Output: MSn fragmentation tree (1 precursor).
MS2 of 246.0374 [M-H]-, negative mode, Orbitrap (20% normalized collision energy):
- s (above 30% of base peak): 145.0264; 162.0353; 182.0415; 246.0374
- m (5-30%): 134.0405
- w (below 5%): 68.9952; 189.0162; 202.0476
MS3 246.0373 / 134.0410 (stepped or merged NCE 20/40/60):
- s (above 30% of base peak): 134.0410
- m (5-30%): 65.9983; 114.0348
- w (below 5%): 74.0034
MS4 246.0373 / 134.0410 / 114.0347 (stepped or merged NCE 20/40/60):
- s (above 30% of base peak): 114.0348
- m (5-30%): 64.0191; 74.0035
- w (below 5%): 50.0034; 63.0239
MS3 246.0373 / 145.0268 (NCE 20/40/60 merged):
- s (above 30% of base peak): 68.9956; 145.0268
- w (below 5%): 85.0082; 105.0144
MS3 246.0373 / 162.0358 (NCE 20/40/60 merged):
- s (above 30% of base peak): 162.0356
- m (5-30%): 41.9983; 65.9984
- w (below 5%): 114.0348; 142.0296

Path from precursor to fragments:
C10H7F3NO3-, minus C3H3NO3 gives C7H4F3-
C10H7F3NO3-, minus CH2F2O2 gives C9H5FNO-
{"formula": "C10H8F3NO3", "smiles": "O=C(O)CNC(=O)c1ccccc1C(F)(F)F"}
